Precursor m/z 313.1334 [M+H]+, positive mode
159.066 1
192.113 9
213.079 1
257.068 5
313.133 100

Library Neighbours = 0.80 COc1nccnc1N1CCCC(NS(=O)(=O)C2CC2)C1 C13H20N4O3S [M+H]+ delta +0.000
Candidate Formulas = C21H16N2O (-0.4 ppm), C14H26Cl2O3 (+0.7 ppm), C13H26ClO4P (+1.3 ppm), C11H22F2N4S2 (+2.3 ppm); 21 CHNOPSFCl formulas within 5 ppm
Formula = C21H16N2O
Smiles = c1cccc(-n2c(-c3ccccc3)cn(-c3ccccc3)c2=O)c1
Instrument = Orbitrap ID-X
Collision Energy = NCE 20
